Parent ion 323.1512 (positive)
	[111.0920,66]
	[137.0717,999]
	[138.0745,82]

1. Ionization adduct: [M+H]+
2. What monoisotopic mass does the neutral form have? 322.1430
3. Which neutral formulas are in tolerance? C9H20FN8O2P (+2.6 ppm), C18H18N4O2 (+2.9 ppm), C10H23ClN8S (-4.9 ppm), C13H19ClN8 (+5.6 ppm), C9H21F3N4O5 (-7.7 ppm); 38 CHNOPSFCl formulas within 10 ppm
4. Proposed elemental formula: C18H18N4O2
5. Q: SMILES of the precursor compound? Cc1nn(C)c(C)c1C(=O)Nc1cccc(Oc2ccccn2)c1
6. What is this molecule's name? 1,3,5-trimethyl-N-[3-(pyridin-2-yloxy)phenyl]-1H-pyrazole-4-carboxamide
7. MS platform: Bruker timsTOF Pro 2
8. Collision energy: 40 eV
9. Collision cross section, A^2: 176.2
